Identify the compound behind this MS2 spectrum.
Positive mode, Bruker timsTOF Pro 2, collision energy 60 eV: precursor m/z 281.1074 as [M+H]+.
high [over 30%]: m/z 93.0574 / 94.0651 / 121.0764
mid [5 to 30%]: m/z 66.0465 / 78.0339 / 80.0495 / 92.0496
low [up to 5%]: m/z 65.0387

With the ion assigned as [M+H]+, the free molecule has mass 281.1074 - 1.0073 = 280.1001.
29 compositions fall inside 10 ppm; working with C12H16N4O2S (+2.6 ppm; RDBE 7).
Here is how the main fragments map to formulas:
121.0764 C7H9N2+, loss of C5H8N2O2S
94.0651 C6H8N+, loss of C6H9N3O2S
93.0574 C6H7N+, loss of C6H10N3O2S
92.0496 C6H6N+, loss of C6H11N3O2S
80.0495 C5H6N+, loss of C7H11N3O2S
78.0339 C5H4N+, loss of C7H13N3O2S
Parts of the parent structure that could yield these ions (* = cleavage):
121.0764 *N(C)c1cccc(C)n1
94.0651 *c1cccc(C)n1
93.0574 *c1cccc(C)n1
92.0496 *c1cccc(C)n1
The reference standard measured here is 1-ethyl-N-methyl-N-(6-methylpyridin-2-yl)-1H-pyrazole-4-sulfonamide, C12H16N4O2S, CCn1cc(S(=O)(=O)N(C)c2cccc(C)n2)cn1.
